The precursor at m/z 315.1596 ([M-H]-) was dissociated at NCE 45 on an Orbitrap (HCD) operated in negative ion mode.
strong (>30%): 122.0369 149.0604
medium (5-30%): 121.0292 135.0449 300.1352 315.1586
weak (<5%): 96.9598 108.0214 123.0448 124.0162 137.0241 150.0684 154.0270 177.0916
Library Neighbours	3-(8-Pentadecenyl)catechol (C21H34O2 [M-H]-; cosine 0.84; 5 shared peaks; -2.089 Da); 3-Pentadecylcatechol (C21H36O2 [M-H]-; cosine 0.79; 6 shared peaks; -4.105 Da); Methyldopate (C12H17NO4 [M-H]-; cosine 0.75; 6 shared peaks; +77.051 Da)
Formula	C19H24O4
Class	Lignans, neolignans and related compounds > Dibenzylbutane lignans
Smiles	COc1cc(CC(C)C(C)Cc2ccc(O)c(O)c2)ccc1O
